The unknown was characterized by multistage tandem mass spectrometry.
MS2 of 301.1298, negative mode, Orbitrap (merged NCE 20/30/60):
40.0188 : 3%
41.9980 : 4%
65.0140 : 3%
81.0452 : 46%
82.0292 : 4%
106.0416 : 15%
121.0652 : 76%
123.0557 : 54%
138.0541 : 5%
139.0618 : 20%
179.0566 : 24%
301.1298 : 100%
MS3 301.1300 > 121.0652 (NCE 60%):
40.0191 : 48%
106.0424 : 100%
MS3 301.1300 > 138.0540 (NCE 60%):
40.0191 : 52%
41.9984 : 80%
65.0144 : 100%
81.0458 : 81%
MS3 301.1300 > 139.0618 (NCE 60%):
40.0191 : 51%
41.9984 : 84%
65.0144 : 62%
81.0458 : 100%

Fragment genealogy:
C15H17N4O3- -(C7H8N4O2)-> C8H9O-
C15H17N4O3- -(C10H11O2)-> C5H6N4O-
C15H17N4O3- -(C10H10O2)-> C5H7N4O-
Which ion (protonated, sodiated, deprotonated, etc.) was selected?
[M-H]-
Provide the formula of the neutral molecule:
C15H18N4O3
Q: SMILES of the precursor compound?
CCc1ccc(OCC(=O)NNC(=O)c2cc(C)[nH]n2)cc1
